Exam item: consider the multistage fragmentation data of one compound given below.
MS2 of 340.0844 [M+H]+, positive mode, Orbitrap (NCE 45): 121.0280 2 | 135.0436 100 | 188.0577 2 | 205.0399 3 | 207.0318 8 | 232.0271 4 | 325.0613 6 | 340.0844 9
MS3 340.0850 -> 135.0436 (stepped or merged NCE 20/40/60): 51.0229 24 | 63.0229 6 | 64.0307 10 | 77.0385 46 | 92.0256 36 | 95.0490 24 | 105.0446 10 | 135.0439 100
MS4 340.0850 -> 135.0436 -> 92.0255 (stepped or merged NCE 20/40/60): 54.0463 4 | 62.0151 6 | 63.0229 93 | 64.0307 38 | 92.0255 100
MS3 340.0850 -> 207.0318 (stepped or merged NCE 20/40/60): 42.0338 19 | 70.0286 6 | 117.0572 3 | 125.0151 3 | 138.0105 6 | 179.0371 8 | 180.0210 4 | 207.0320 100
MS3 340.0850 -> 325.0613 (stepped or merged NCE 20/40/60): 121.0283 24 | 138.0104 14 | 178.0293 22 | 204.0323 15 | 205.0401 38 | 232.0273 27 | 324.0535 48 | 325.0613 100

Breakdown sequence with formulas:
C18H15ClN3O2+ -(C10H8ClN3)-> C8H7O2+ -(C2H3O)-> C6H4O+
C18H15ClN3O2+ -(CH3)-> C17H12ClN3O2+
Q: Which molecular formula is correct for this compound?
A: C18H14ClN3O2
Q: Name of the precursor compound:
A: N-[2-(4-chlorophenyl)pyrimidin-5-yl]-2-methoxybenzamide
Q: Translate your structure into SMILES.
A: COc1ccccc1C(=O)Nc1cnc(-c2ccc(Cl)cc2)nc1
